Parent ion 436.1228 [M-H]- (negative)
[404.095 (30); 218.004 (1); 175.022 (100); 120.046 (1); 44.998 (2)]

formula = C24H23NO5S
class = Organoheterocyclic compounds > Azoles > Oxazoles
groups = carboxylic acid, methoxy, benzene ring, thiophene
name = Aleglitazar
smiles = COC(Cc1ccc(OCCc2nc(-c3ccccc3)oc2C)c2ccsc12)C(=O)O
instrument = Orbitrap ID-X
collision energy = 30% (normalized)
